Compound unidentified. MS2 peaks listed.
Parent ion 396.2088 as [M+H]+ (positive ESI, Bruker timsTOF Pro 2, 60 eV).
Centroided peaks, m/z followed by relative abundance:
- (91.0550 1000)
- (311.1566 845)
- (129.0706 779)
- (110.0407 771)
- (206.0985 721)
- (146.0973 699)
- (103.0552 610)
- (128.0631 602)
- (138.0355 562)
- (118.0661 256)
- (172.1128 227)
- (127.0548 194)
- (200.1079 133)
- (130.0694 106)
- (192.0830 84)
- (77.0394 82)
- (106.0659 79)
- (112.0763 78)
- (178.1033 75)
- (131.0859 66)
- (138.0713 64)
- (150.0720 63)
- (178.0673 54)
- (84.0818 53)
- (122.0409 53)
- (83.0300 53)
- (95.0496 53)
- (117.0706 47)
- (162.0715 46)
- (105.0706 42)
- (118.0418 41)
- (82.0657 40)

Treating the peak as [M+H]+ leaves a neutral of 396.2088 - 1.0073 = 395.2015 Da.
Elemental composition C23H26FN3O2 (+1.6 ppm, RDBE 12), picked from 64 formulas within 10 ppm.
So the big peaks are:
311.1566 C19H20FN2O+, loss of C4H7NO
206.0985 C12H13FNO+, loss of C11H14N2O
192.0830 C11H11FNO+, loss of C12H16N2O
178.1033 C11H13FN+, loss of C12H14N2O2
138.0355 C7H5FNO+, loss of C16H22N2O
112.0763 C6H10NO+, loss of C17H17FN2O
110.0407 C6H5FN+, loss of C17H22N2O2
Give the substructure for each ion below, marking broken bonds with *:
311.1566 *C(c1ccccc1)N1CCC(C(=O)Nc2ccc(F)cc2)CC1
206.0985 *CCC(CC*)C(=O)Nc1ccc(F)cc1
138.0355 *C(=O)Nc1ccc(F)cc1
112.0763 *C(=O)C1CCN(*)CC1
Conclusion: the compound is O=C(Nc1ccc(F)cc1)C1CCN(C(C(=O)NC2CC2)c2ccccc2)CC1, formula C23H26FN3O2.
